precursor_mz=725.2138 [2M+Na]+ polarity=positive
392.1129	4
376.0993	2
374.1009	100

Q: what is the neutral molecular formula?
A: C15H20F3NO3S
Q: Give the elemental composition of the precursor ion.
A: C30H40F6N2NaO6S2+
Q: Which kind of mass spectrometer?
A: Bruker timsTOF Pro 2
Q: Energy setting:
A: 40 eV
Q: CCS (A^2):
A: 272.4
